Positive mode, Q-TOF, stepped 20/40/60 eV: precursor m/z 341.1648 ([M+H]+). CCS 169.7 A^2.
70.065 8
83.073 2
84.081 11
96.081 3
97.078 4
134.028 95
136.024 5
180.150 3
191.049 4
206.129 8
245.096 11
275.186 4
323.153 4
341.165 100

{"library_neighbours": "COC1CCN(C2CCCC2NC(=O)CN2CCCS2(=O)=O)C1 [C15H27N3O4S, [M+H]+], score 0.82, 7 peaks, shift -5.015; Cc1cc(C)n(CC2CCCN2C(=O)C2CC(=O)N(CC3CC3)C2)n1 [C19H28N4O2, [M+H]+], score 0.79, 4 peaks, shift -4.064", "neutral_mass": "340.1569", "formula": "C15H24N4O3S", "groups": "amide; sulfonamide; piperidine; pyrazole", "smiles": "Cc1cc(C)n(C2CCCN(C(=O)CN3CCCS3(=O)=O)C2)n1"}
